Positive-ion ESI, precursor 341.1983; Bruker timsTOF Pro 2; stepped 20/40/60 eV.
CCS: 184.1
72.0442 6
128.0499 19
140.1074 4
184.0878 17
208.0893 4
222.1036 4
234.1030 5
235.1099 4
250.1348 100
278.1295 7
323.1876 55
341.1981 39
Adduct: [M+H]+
Formula: C19H24N4O2
Fragments: 323.1876 C19H23N4O+, 250.1348 C16H16N3+, 184.0878 C11H10N3+
Groups: amide, alcohol, benzene ring, piperidine
Smiles: CN(C)C(=O)CC1(O)CCCN(c2cnc(-c3ccccc3)cn2)C1
